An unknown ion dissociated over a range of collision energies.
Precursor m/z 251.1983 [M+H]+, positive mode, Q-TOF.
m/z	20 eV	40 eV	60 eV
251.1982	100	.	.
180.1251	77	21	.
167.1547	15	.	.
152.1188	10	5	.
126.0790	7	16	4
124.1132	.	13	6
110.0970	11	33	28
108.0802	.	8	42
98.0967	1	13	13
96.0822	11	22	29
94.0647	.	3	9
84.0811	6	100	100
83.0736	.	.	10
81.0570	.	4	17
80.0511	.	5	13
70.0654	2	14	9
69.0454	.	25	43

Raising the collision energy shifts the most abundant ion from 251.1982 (C12H23N6+) to 84.0811 (C5H10N+).
{"fragments": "180.1251 C8H14N5+; 167.1547 C10H19N2+; 126.0790 C4H8N5+; 124.1132 C8H14N+; 110.0970 C7H12N+; 108.0802 C7H10N+; 98.0967 C6H12N+; 96.0822 C6H10N+", "formula": "C12H22N6", "smiles": "C1CCCN1C1CCN(Cc2nnn(C)n2)CC1"}
